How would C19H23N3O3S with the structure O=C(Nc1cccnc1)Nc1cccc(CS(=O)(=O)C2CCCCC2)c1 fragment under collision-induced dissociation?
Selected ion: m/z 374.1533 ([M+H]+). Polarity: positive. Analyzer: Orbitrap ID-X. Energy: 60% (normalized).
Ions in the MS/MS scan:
Product m/z | height
95.0600 | 10
106.0647 | 11
107.0725 | 36
121.0392 | 100
132.0440 | 19
